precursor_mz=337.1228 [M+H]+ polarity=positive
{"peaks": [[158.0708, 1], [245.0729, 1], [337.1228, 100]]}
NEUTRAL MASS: 336.1157
FORMULA: C17H16N6S
SMILES: CCc1nc(Nc2cnn(Cc3ccccn3)c2)c2ccsc2n1
INSTRUMENT: Orbitrap ID-X
COLLISION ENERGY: NCE 20
